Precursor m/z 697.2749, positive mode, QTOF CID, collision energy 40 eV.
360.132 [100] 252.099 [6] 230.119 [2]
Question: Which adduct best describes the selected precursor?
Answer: [2M+Na]+
Question: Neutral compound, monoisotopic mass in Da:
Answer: 337.1426
Question: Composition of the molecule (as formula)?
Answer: C19H19N3O3
Question: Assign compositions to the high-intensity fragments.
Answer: 360.132 C19H19N3NaO3+
Question: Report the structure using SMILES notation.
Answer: O=C(CCc1nc(-c2ccoc2)no1)N1CCC(c2ccccc2)C1
